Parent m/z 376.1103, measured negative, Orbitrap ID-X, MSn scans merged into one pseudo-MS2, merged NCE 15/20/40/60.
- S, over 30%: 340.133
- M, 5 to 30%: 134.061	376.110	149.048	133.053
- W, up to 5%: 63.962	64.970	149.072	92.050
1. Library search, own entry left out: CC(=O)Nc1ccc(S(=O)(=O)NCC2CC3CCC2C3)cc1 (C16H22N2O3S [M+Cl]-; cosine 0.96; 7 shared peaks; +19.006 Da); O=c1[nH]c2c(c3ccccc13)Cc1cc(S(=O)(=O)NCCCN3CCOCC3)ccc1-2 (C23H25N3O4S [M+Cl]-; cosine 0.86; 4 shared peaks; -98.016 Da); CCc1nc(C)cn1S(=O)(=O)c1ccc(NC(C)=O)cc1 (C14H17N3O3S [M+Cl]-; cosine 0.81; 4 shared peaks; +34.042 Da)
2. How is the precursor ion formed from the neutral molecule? [M+Cl]-
3. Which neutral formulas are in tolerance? C15H23N3O4S (-0.1 ppm), C16H16FN7O (+2.5 ppm), C17H24ClNO4 (+4.4 ppm); 28 CHNOPSFCl formulas within 5 ppm
4. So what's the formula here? C15H23N3O4S
5. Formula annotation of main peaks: 340.133 C15H22N3O4S-, 134.061 C8H8NO-
6. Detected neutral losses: ClH (hydrogen chloride) to 340.133
7. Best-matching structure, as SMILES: CC(=O)Nc1ccc(S(=O)(=O)NCCCN2CCOCC2)cc1
